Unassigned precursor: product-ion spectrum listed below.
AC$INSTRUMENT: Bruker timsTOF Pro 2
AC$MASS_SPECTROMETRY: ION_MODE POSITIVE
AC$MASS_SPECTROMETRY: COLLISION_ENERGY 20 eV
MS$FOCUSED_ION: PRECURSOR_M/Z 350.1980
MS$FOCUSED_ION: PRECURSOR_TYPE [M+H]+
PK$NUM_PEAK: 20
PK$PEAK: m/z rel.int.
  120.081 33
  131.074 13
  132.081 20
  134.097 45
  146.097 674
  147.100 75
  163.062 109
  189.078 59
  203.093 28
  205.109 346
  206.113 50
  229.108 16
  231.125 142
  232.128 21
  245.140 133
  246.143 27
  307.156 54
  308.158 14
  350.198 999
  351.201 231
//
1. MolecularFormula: C20H23N5O
2. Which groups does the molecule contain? aniline nitrogen, benzene ring, pyridine
3. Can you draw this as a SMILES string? CC(C)c1noc(-c2ccnc(N3CCN(C)c4ccccc4C3)c2)n1
